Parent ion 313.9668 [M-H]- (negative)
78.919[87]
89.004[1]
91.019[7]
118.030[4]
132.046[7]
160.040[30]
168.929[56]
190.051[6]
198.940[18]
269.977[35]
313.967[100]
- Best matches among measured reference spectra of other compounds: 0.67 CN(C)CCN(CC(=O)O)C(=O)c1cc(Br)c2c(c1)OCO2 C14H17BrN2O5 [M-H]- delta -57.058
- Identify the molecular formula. C11H10BrNO5
- Which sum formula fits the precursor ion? C11H9BrNO5-
- Structure, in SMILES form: CC(NC(=O)c1cc(Br)c2c(c1)OCO2)C(=O)O
- Instrument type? Bruker timsTOF Pro 2
- Collision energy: 20/40/60 eV combined
- Collision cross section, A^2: 166.6
